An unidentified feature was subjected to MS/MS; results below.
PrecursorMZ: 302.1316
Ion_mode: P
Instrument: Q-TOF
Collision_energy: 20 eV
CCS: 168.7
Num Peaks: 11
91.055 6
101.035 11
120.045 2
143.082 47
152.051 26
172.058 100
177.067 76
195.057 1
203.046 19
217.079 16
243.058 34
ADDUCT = [M+H]+
FORMULA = C13H17F2N3O3
GROUPS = amide; aniline nitrogen; urea; benzene ring
SMILES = CC(C)NC(=O)NC(=O)CNc1ccccc1OC(F)F
